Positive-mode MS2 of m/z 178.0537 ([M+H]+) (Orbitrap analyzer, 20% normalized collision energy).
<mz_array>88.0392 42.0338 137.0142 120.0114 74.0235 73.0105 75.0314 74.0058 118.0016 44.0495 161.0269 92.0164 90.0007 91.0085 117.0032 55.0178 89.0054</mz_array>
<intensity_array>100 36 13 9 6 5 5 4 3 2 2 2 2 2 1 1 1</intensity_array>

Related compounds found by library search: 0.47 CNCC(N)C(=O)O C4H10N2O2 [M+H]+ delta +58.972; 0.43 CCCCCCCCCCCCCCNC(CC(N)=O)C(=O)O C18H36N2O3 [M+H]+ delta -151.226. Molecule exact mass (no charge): 177.0460. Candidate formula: C6H11NO3S. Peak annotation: 137.0142 C3H7NO3S+, 120.0114 C3H6NO2S+, 88.0392 C3H6NO2+, 75.0314 C2H5NO2+, 74.0235 C2H4NO2+, 74.0058 C2H4NS+, 73.0105 C3H5S+, 42.0338 C2H4N+. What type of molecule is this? Amino acids, peptides, and analogues. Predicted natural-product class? Amino acids and Peptides; Small peptides. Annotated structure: C=CC[S+]([O-])CC(N)C(=O)O. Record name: Alliin. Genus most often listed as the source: Allium.
